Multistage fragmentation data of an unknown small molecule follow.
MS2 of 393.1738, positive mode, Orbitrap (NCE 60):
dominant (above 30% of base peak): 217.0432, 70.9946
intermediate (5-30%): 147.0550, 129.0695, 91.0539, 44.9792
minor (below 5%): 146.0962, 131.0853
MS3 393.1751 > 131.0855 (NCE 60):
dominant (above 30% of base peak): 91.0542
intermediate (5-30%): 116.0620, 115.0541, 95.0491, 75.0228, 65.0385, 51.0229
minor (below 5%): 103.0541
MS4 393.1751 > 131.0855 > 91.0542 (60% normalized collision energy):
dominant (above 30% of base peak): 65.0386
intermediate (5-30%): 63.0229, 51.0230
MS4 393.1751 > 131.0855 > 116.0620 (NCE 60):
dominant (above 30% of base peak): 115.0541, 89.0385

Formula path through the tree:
C22H25N4OS+ -(C12H14N4OS)-> C10H11+ -(C3H4)-> C7H7+
C22H25N4OS+ -(C12H14N4OS)-> C10H11+ -(CH3)-> C9H8+
ADDUCT	[M+H]+
FORMULA	C22H24N4OS
SMILES	NCC1CN(Cc2csc(-c3ccc(C(N)=O)cc3)n2)CC1c1ccccc1
